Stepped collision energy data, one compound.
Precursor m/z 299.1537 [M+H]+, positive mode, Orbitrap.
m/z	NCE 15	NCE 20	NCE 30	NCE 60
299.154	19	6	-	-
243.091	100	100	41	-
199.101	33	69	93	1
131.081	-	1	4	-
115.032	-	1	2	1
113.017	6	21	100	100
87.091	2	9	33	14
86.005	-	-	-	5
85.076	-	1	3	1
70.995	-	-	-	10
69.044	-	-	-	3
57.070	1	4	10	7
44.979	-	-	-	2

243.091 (C9H15N4O2S+) rules the low-energy spectrum, and 113.017 (C4H5N2S+) rules the high-energy one.
{"fragments": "243.091 C9H15N4O2S+, 199.101 C8H15N4S+, 113.017 C4H5N2S+, 87.091 C4H11N2+, 57.070 C4H9+", "formula": "C13H22N4O2S", "smiles": "CC(C)(C)OC(=O)N1CCN(Cc2csc(N)n2)CC1"}
